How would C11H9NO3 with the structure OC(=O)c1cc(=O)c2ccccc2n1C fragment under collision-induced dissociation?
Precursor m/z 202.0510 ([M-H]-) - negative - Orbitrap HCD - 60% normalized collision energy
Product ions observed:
| m/z | rel. int. |
|---|---|
| 158.0604 | 429 |
| 157.0526 | 367 |
| 128.0500 | 477 |
| 115.0420 | 164 |
| 102.0344 | 999 |
| 65.9980 | 649 |
| 52.0188 | 413 |
